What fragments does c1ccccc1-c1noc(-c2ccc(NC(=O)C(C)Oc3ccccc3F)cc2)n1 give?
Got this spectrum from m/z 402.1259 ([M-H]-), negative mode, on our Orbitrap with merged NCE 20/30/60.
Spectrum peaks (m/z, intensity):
intense, over 30%: m/z 111.0248,354.1253
moderate, 5 to 30%: m/z 41.9981,237.0673,290.0941,330.1055,402.1264
faint, up to 5%: m/z 117.0453,133.0400,134.0242,251.0831,338.1304
